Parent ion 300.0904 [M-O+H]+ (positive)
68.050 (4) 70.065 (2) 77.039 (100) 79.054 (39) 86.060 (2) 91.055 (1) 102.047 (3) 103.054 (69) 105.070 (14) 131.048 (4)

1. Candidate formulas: C16H14ClN3O2 (+1.9 ppm), C12H7F2N9 (-3.8 ppm), C9H17NO11 (-6.7 ppm), C9H11ClFN9O (+6.7 ppm), C19H10FN3O (-8.7 ppm); 56 CHNOPSFCl formulas within 10 ppm
2. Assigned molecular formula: C16H14ClN3O2
3. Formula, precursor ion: C16H15ClN3O+
4. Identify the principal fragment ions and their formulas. 131.048 C9H7O+; 102.047 C8H6+; 79.054 C6H7+; 77.039 C6H5+; 68.050 C4H6N+
5. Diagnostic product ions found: 77.039 = phenyl
6. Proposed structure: c1ccc(Cl)c(C2C(=O)NCCN2C(=O)c2ccncc2)c1
7. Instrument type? Bruker timsTOF Pro 2
8. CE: 60 eV
9. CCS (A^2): 165.4
